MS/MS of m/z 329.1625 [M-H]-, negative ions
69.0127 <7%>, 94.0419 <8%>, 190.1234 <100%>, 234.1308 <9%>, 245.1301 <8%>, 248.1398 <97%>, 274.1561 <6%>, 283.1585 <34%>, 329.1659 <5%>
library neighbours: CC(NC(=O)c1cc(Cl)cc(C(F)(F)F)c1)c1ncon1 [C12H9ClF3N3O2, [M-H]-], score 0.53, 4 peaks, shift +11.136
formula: C17H22N4O3
precursor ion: C17H21N4O3-
rdbe: 9
smiles: CC(C)(C)CNC(=O)c1ccc(C(=O)NCCc2ncon2)cc1
name: N1-(2,2-dimethylpropyl)-N4-[2-(1,2,4-oxadiazol-3-yl)ethyl]benzene-1,4-dicarboxamide
instrument: Bruker timsTOF Pro 2
collision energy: 40 eV
ccs: 195.4
